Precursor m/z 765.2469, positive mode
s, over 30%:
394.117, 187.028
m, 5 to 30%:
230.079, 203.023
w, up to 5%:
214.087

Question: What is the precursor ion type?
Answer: [2M+Na]+
Question: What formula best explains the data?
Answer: C19H18FN3O4
Question: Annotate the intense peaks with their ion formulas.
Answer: 394.117 C19H18FN3NaO4+
Question: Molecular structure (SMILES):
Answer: CCOc1ccc(-c2nonc2NC(=O)c2ccccc2F)cc1OCC
Question: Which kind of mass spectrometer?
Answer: Bruker timsTOF Pro 2
Question: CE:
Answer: 60 eV
Question: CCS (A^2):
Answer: 288.1
